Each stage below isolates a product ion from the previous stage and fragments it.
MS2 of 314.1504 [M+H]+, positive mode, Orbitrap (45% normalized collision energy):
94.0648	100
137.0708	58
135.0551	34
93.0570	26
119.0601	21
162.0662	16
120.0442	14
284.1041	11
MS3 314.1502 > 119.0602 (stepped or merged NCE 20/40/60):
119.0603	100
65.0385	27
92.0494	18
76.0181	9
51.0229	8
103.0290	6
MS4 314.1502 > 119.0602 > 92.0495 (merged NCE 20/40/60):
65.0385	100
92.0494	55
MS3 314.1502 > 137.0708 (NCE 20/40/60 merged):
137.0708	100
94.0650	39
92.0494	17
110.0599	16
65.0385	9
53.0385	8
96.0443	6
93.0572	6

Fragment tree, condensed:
C17H20N3O3+ -(C10H13NO3)-> C7H7N2+ -(CHN)-> C6H6N+
C17H20N3O3+ -(C10H11NO2)-> C7H9N2O+
Question: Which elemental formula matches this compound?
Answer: C17H19N3O3
Question: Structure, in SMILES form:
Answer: CCOc1ccc(C=NNC(=O)c2ccc(C)nc2)cc1OC
